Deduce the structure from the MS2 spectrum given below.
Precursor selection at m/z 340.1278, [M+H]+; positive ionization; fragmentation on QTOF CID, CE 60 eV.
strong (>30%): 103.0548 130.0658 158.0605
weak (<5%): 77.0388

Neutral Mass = 339.1195
Precursor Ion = C16H17F3N3O2+
Formula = C16H16F3N3O2
Groups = amide, benzene ring, indole, pyrrolidine, trifluoromethyl
Smiles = Cc1ccc2cc(C(=O)N3CC(C(N)=O)C(C(F)(F)F)C3)[nH]c2c1
